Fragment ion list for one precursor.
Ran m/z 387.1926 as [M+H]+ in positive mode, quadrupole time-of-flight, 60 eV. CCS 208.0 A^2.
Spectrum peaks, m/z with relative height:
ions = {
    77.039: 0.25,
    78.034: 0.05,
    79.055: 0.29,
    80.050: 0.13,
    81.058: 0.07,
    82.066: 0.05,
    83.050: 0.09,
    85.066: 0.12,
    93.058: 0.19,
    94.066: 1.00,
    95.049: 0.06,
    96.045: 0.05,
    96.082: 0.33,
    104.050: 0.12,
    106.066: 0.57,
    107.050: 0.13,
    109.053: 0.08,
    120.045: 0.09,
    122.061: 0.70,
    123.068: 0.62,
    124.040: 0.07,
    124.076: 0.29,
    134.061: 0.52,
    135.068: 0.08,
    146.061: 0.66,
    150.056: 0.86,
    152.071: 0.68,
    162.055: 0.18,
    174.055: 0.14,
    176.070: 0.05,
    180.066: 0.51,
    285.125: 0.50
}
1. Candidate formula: C21H26N2O5
2. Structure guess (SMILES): Cc1cc(NC(=O)c2coc(C3CCOCC3)n2)ccc1OC1CCOCC1
3. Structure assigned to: N-[3-methyl-4-(oxan-4-yloxy)phenyl]-2-(oxan-4-yl)-1,3-oxazole-4-carboxamide
